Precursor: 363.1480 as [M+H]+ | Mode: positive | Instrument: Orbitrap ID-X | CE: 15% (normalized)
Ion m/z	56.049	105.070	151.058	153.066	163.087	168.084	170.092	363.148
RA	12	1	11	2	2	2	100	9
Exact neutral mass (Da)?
362.1413
Can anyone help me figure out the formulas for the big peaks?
170.092 C7H12N3O2+; 151.058 C9H11S+; 56.049 C3H6N+
Formula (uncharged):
C17H22N4O3S
Groups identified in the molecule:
urea, thioether, benzene ring
Output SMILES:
CSCc1cccc(CNC(=O)NC2CCOC2c2nc(C)no2)c1
Compound:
rac-3-[(2R,3S)-2-(3-methyl-1,2,4-oxadiazol-5-yl)oxolan-3-yl]-1-({3-[(methylsulfanyl)methyl]phenyl}methyl)urea
